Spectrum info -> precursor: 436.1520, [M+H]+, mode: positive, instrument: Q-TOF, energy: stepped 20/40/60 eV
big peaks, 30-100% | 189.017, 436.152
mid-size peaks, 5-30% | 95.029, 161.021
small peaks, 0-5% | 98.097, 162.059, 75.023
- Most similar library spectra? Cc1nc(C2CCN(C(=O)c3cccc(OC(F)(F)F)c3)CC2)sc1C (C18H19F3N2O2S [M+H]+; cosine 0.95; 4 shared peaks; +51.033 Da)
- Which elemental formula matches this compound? C18H24F3N3O4S
- Key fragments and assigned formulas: 161.021 C7H4F3O+
- Proposed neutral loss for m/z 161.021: C11H21N3O3S
- Identify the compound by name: 1-({4-[4-(trifluoromethoxy)benzoyl]piperazin-1-yl}sulfonyl)azepane
- Structure, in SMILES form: O=C(c1ccc(OC(F)(F)F)cc1)N1CCN(S(=O)(=O)N2CCCCCC2)CC1
